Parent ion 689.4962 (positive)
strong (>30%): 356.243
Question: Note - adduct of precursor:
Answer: [2M+Na]+
Question: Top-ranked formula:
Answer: C18H31N5O
Question: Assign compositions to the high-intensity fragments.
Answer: 356.243 C18H31N5NaO+
Question: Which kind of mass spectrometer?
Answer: Bruker timsTOF Pro 2
Question: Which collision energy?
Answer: stepped 20/40/60 eV
Question: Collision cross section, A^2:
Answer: 262.9
